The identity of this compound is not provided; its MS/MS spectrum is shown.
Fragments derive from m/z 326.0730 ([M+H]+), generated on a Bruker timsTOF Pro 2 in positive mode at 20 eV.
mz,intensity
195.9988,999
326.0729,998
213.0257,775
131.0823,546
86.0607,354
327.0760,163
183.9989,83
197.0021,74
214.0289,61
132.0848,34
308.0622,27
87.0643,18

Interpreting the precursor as [M+H]+ gives M = 326.0730 - 1.0073, i.e. 325.0657 Da.
formula_candidates=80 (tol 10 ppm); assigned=C14H16ClN3O2S; error=+1.7 ppm; rdbe=8
Explaining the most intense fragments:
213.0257 C9H10ClN2S+, loss of C5H7NO2
195.9988 C9H7ClNS+, loss of C5H10N2O2
183.9989 C8H7ClNS+, loss of C6H10N2O2
131.0823 C5H11N2O2+, loss of C9H6ClNS
86.0607 C4H8NO+, loss of C10H9ClN2OS
Product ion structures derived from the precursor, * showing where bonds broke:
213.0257 *NCCc1nc2cc(Cl)ccc2s1
195.9988 *CCc1nc2cc(Cl)ccc2s1
183.9989 *Cc1nc2cc(Cl)ccc2s1
131.0823 *NC(=O)C1CC(O)CN1
Answer: C14H16ClN3O2S, OC1CNC(C(=O)NCCc2nc3cc(Cl)ccc3s2)C1
